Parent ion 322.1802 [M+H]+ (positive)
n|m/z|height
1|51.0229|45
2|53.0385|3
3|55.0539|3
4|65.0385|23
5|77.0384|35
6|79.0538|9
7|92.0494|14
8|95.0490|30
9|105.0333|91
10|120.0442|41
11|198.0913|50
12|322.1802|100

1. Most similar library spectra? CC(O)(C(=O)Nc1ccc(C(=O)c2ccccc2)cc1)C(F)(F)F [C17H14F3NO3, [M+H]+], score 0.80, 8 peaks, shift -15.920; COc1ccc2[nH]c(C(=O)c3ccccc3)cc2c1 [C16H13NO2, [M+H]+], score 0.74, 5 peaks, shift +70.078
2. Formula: C21H23NO2
3. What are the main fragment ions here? 198.0913 C13H12NO+, 120.0442 C7H6NO+, 105.0333 C7H5O+, 95.0490 C6H7O+, 92.0494 C6H6N+, 77.0384 C6H5+, 65.0385 C5H5+, 51.0229 C4H3+
4. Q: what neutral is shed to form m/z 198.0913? C8H12O
5. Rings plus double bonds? 11
6. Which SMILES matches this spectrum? O=C(CCC1CCCC1)Nc1ccc(C(=O)c2ccccc2)cc1
7. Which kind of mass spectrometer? Orbitrap ID-X, MSn scans merged into one pseudo-MS2
8. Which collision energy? NCE 20/30/40/45/60 merged
